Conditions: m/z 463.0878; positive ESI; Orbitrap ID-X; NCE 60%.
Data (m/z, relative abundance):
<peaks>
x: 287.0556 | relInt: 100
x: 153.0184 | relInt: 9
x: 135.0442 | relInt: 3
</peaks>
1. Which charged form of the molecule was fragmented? [M+H]+
2. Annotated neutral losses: C6H8O6 (an anhydro-hexuronic acid) to 287.0556
3. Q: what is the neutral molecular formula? C21H18O12
4. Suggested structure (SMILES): O=C(O)C1OC(Oc2cc(O)c3c(=O)cc(-c4ccc(O)c(O)c4)oc3c2)C(O)C(O)C1O
5. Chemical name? Luteolin-7-glucuronide
